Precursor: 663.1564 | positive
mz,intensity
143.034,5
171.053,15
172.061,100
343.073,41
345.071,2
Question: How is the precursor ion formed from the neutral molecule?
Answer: [2M+Na]+
Question: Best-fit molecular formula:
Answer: C15H16N2O4S
Question: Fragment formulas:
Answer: 343.073 C15H16N2NaO4S+, 171.053 C8H8N2NaO+
Question: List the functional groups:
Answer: amide, methoxy, aniline nitrogen, sulfonamide, benzene ring
Question: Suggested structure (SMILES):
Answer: COc1ccc(S(=O)(=O)N(C)c2ccccc2C(N)=O)cc1
Question: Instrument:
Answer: Bruker timsTOF Pro 2
Question: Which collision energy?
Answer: 60 eV
Question: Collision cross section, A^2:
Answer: 247.5
